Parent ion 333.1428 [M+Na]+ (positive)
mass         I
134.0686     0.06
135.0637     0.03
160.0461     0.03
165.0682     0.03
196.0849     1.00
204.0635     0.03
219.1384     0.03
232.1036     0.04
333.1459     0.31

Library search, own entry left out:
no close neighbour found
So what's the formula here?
C16H18N6O
2D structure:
Cc1cc(NC(=O)NCc2ncc(-c3ccccc3)[nH]2)nn1C
Which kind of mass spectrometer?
Bruker timsTOF Pro 2
Energy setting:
20/40/60 eV combined
Collision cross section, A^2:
187.2
